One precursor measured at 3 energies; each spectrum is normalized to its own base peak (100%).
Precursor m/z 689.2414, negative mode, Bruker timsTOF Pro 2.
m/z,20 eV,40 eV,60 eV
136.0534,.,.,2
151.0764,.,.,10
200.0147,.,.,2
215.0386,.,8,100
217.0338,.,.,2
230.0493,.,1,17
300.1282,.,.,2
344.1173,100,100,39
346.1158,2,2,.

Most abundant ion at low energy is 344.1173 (C15H22NO6S-); at high energy it is 215.0386 (C9H11O4S-).
Adduct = [2M-H]-
Formula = C15H23NO6S
Smiles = O=S(=O)(NC(C(=O)O)C(C)(C)C)c1cc(OC)c(OC)cc1C
